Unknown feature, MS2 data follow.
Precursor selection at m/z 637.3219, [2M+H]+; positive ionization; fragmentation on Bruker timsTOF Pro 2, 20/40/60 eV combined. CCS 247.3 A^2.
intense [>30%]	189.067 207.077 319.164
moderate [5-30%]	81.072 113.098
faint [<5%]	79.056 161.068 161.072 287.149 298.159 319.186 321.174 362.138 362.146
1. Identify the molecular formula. C17H22N2O4
2. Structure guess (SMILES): COC1CCCCC1OC(=O)c1cccc(N2CCNC2=O)c1
3. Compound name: 2-methoxycyclohexyl 3-(2-oxoimidazolidin-1-yl)benzoate
